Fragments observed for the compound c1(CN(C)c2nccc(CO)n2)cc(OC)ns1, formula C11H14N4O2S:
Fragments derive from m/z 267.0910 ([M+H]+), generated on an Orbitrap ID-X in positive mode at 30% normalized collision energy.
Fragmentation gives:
[85.0105,4], [128.0162,100] <C5H6NOS+>, [138.0660,4] <C6H8N3O+>, [140.0816,19] <C6H10N3O+>, [152.0816,7] <C7H10N3O+>, [201.0768,6], [219.0875,7], [234.1109,3], [267.0907,7] <C11H15N4O2S+>
